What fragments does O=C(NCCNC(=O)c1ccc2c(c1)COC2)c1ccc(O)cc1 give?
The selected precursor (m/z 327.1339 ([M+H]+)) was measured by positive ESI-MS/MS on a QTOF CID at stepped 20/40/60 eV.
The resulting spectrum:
65.039	4	C5H5+
91.054	18	C7H7+
93.034	20	C6H5O+
119.049	21	C8H7O+
121.029	100	C7H5O2+
147.045	23	C9H7O2+
162.092	2	C10H12NO+
163.087	12	C9H11N2O+
164.071	10	C9H10NO2+
189.103	14	C11H13N2O+
190.087	59	C11H12NO2+
207.114	47	C11H15N2O2+
327.134	9	C18H19N2O4+
Ion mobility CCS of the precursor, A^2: 184.6
